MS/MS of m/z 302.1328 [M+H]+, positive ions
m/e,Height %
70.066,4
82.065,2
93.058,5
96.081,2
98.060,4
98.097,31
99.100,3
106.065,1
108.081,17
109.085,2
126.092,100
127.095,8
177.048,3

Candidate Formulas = C16H19N3OS (+2.1 ppm), C14H24NO2PS (-3.4 ppm), C14H21FNO3P (+4.0 ppm), C8H15F4N7O (-6.3 ppm), C11H25FNO3PS (-7.2 ppm); 34 CHNOPSFCl formulas within 10 ppm
Formula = C16H19N3OS
Groups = amide, tertiary amine, benzene ring, piperidine, thiazole
Smiles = CN1CCC(C(=O)Nc2ncc(-c3ccccc3)s2)CC1
Name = 1-methyl-N-(5-phenyl-1,3-thiazol-2-yl)piperidine-4-carboxamide
Instrument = Bruker timsTOF Pro 2
Collision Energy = 40 eV
Ccs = 174.9
